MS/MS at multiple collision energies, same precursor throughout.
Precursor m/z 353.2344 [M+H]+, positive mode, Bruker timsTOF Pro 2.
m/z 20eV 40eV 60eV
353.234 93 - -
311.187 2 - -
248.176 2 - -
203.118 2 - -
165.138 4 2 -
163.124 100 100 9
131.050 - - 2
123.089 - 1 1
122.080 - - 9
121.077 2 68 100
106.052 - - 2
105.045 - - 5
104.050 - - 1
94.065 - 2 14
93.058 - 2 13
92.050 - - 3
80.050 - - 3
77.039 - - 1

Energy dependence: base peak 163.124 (C10H15N2+) at low CE -> 121.077 (C7H9N2+) at high CE.
Fragments	163.124 C10H15N2+, 121.077 C7H9N2+, 94.065 C6H8N+, 93.058 C6H7N+
Formula	C21H28N4O
Smiles	CC(C)N(C)c1ccc(CN2CCNC(=O)CC2c2ccccc2)cn1
